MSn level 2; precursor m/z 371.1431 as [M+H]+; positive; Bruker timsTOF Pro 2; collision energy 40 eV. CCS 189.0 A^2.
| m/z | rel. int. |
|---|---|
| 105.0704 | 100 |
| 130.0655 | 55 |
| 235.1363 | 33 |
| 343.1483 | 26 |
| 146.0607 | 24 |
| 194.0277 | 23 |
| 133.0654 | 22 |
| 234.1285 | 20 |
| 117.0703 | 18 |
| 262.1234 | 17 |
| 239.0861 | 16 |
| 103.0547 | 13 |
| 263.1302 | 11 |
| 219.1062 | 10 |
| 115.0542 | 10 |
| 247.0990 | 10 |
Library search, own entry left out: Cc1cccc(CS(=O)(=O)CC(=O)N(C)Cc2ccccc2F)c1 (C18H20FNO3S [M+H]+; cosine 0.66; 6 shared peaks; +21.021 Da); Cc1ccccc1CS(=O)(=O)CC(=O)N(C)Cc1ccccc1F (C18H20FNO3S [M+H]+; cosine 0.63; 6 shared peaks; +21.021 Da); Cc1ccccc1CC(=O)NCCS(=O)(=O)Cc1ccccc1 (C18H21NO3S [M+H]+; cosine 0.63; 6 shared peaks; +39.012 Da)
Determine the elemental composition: C20H22N2O3S
What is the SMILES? CN(C)S(=O)(=O)c1cccc2c1CCN(C(=O)C1Cc3ccccc31)C2
